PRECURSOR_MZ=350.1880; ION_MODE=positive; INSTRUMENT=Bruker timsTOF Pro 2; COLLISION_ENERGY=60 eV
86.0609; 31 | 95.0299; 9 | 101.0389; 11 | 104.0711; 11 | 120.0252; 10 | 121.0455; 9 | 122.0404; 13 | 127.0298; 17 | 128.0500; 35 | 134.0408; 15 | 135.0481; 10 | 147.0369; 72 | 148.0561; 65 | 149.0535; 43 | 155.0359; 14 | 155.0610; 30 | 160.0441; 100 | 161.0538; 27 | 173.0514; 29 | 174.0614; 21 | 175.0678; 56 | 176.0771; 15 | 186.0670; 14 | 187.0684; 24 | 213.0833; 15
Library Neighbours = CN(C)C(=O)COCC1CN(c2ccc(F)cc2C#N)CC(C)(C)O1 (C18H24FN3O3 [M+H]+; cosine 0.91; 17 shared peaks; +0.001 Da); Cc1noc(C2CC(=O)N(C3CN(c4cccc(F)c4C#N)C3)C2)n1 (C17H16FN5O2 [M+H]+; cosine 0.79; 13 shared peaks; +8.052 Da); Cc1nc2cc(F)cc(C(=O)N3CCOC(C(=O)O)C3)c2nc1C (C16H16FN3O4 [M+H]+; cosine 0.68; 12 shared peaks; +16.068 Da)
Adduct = [M+H]+
Formula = C18H24FN3O3
Smiles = c1(N2CC(COCC(=O)N(C)C)OC(C)(C)C2)cccc(F)c1C#N
